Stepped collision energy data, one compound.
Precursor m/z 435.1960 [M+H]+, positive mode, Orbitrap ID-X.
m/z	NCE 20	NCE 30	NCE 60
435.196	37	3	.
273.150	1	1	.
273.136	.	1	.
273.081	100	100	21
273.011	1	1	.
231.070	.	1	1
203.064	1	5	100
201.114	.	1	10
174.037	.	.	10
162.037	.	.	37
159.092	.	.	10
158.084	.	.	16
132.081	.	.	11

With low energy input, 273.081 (C13H13N4OS+) is the prominent product ion; with high energy input, 203.064 (C11H11N2S+) is.
Question: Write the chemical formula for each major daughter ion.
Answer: 273.081 C13H13N4OS+; 203.064 C11H11N2S+; 201.114 C11H13N4+; 158.084 C10H10N2+; 132.081 C9H10N+
Question: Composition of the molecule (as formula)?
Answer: C23H26N6OS
Question: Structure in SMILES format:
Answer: Cc1ccc(N2CCn3c(SCC(=O)N4CCN(c5ccccc5)CC4)nnc32)cc1
